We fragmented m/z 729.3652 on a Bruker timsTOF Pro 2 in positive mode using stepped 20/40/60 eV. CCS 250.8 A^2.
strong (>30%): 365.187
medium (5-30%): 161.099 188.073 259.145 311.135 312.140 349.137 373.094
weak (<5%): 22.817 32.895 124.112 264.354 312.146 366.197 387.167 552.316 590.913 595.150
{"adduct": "[2M+H]+", "formula": "C22H24N2O3", "rdbe": "12", "name": "N-{[2-(cyclopropylmethoxy)phenyl]methyl}-3,3-dimethyl-2-oxo-2,3-dihydro-1H-indole-6-carboxamide", "smiles": "CC1(C)C(=O)Nc2cc(C(=O)NCc3ccccc3OCC3CC3)ccc21"}
